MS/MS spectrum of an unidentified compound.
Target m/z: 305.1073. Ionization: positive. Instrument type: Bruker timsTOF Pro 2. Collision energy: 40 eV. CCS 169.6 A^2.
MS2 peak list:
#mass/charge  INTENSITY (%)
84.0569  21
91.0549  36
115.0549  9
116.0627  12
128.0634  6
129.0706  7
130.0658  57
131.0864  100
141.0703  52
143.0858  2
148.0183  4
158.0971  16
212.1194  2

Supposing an [M+H]+ ion, M works out to 305.1073 - 1.0073 = 304.1000 Da.
51 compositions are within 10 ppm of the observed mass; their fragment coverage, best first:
C12H10F2N8 +1.2 ppm, 99%
C14H16N4O2S +2.1 ppm, 99%
C9H11F3N8O -2.5 ppm, 99%
C19H13FN2O -3.8 ppm, 99%
C16H17ClN2O2 +7.1 ppm, 99%
Explained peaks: C14H16N4O2S ties C12H10F2N8. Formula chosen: C14H16N4O2S (+2.1 ppm, RDBE 9).
What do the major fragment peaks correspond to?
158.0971 C11H12N+, loss of C3H5N3O2S
141.0703 C11H9+, loss of C3H8N4O2S
131.0864 C10H11+, loss of C4H6N4O2S
130.0658 C9H8N+, loss of C5H9N3O2S
116.0627 C9H8+, loss of C5H9N4O2S
91.0549 C7H7+, loss of C7H10N4O2S; benzyl/tropylium
84.0569 C3H6N3+, loss of C11H11NO2S
So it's Cn1nncc1S(=O)(=O)NC1C2CCc3ccccc3C21, which fits C14H16N4O2S.
